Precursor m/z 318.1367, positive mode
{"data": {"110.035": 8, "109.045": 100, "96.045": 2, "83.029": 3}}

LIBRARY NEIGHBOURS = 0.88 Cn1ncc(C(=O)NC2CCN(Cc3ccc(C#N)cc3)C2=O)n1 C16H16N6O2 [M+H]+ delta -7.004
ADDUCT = [M+H]+
FORMULA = C15H16FN5O2
PRECURSOR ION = C15H17FN5O2+
DIAGNOSTIC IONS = 109.045 = fluorobenzyl
SMILES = Cn1ncc(C(=O)NC2CCN(Cc3ccc(F)cc3)C2=O)n1
NAME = N-{1-[(4-fluorophenyl)methyl]-2-oxopyrrolidin-3-yl}-2-methyl-2H-1,2,3-triazole-4-carboxamide
INSTRUMENT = Bruker timsTOF Pro 2
COLLISION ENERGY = 40 eV
CCS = 174.9
